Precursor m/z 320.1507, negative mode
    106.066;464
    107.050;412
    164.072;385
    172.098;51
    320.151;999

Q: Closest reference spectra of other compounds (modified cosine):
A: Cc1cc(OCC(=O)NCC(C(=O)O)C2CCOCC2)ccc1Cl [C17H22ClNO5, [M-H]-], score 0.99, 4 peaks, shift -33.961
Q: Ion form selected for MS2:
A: [M-H]-
Q: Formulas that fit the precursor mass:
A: C17H23NO5 (+1.1 ppm), C14H24FNO6 (-2.5 ppm), C18H24FNOS (+5.3 ppm); 27 CHNOPSFCl formulas within 10 ppm
Q: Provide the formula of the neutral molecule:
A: C17H23NO5
Q: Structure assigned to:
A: 3-[2-(2-methylphenoxy)acetamido]-2-(oxan-4-yl)propanoic acid
Q: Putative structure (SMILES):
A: Cc1ccccc1OCC(=O)NCC(C(=O)O)C1CCOCC1
Q: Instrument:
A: Bruker timsTOF Pro 2
Q: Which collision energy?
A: 20/40/60 eV combined
Q: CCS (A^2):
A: 177.0
